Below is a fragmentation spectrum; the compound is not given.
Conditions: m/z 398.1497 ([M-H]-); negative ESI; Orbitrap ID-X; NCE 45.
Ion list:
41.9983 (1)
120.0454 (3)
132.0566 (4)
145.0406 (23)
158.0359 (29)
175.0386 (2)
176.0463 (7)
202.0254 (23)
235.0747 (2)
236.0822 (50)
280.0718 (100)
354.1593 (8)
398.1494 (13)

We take [M-H]-, so the intact neutral weighs 398.1497 + 1.0073 = 399.1570 Da.
Tolerance 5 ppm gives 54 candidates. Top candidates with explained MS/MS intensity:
C17H18FN9O2 +0.6 ppm, 91%
C19H22ClN7O -1.2 ppm, 97%
C14H19F2N9O3 -2.3 ppm, 100%
C24H21N3O3 -3.3 ppm, 100%
Tie-break: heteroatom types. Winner C24H21N3O3 (-3.3 ppm, RDBE 16); runner-up C14H19F2N9O3 needs more element kinds.
My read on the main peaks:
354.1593 C23H20N3O-, loss of carbon dioxide (CO2)
280.0718 C15H10N3O3-, loss of C9H10
236.0822 C14H10N3O-, loss of C10H10O2
202.0254 C9H4N3O3-, loss of C15H16
176.0463 C8H6N3O2-, loss of C16H14O
158.0359 C8H4N3O-, loss of C16H16O2
145.0406 C8H5N2O-, loss of C16H15NO2
132.0566 C7H6N3-, loss of C17H14O3
Substructures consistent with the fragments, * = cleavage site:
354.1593 *c1ccc2c(c1)nc(NC(=O)c1ccccc1)n2CCCc1ccccc1
280.0718 *n1c(NC(=O)c2ccccc2)nc2cc(C(=O)O)ccc21
236.0822 *c1ccc2c(c1)nc(NC(=O)c1ccccc1)n2*
202.0254 *C(=O)Nc1nc2cc(C(=O)O)ccc2n1*
With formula C24H21N3O3, the structure that explains the spectrum is O=C(O)c1ccc2c(c1)nc(NC(=O)c1ccccc1)n2CCCc1ccccc1.
